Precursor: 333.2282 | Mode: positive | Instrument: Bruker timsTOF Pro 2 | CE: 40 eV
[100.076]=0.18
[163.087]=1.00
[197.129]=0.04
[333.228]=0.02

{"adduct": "[M+H]+", "neutral_mass": "332.2212", "formula": "C18H28N4O2", "smiles": "Cn1nc2c(c1C(=O)N1CCC(CN3CCOCC3)C1)CCCC2"}
